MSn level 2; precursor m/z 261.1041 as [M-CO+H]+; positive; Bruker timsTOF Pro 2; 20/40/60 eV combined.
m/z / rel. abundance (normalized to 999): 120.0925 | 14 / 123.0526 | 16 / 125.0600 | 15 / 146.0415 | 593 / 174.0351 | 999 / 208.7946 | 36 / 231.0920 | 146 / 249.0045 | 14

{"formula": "C15H13FN2O3", "groups": "lactone; amide; benzene ring; pyridine; aryl fluoride", "name": "6-fluoro-N-(3-methyl-2-oxooxolan-3-yl)quinoline-8-carboxamide", "smiles": "CC1(NC(=O)c2cc(F)cc3cccnc23)CCOC1=O"}
